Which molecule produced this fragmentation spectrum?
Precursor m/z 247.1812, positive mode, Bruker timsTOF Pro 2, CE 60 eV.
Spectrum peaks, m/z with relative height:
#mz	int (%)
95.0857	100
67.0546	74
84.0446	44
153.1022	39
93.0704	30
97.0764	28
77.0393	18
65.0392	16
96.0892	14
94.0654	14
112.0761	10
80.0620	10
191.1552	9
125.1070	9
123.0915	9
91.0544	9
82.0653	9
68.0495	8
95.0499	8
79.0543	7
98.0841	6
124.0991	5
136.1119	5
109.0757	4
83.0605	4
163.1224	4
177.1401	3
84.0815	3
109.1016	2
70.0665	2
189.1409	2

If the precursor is [M+H-H2O]+, then M = 247.1812 + 17.0033 = 264.1845 Da.
10 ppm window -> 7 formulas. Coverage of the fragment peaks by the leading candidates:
C12H25FN2O3 -1.6 ppm, 73%
C15H24N2O2 +2.7 ppm, 97%
C13H29O3P -3.6 ppm, 47%
C8H21FN8O +8.5 ppm, 79%
Under C15H24N2O2, m/z 95.0499 reads as C6H7O+; under C8H21FN8O it has no valid formula.
Most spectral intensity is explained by C15H24N2O2; it sits at +2.7 ppm with RDBE 5.
Observed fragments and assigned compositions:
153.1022 C8H13N2O+, loss of C7H10
95.0857 C7H11+, loss of C8H12N2O
93.0704 C7H9+, loss of C8H14N2O
84.0446 C4H6NO+, loss of C11H17N
67.0546 C5H7+, loss of C10H16N2O
Substructure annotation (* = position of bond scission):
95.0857 *C1CC2CCC1C2
93.0704 *C1CC2CCC1C2
84.0446 *C1CCC(=O)N1
67.0546 *C1CCC(*)C1
Everything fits O=C(CC1CC2CCC1C2)NCCC1CCC(=O)N1, a C15H24N2O2 molecule.
